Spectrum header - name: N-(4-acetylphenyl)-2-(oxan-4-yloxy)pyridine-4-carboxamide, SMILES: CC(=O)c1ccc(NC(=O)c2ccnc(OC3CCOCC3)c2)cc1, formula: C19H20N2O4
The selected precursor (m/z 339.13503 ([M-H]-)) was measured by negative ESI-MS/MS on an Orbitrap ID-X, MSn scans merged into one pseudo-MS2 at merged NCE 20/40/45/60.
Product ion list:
**intense** 255.07704 [C14H11N2O3-]; 94.02977 [C5H4NO-]
**moderate** 160.04027 [C9H6NO2-]; 41.99836 [CNO-]; 66.03483 [C4H4N-]; 339.13452 [C19H19N2O4-]; 92.05054 [C6H6N-]; 41.00311 [C2HO-]
